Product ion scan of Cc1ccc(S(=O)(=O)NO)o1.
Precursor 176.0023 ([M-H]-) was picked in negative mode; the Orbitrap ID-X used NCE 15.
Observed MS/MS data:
63.9620 100
144.9963 65
176.0022 39
81.0342 8
41.9981 4
79.9570 3
